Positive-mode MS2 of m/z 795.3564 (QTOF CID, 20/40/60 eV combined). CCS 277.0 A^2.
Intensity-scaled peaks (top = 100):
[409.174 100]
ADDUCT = [2M+Na]+
FORMULA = C21H26N2O5
SMILES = CC(OC(=O)c1cccc(N2C(=O)CCC2=O)c1)C(=O)NCC1CCCCC1
NAME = 1-[(cyclohexylmethyl)carbamoyl]ethyl 3-(2,5-dioxopyrrolidin-1-yl)benzoate
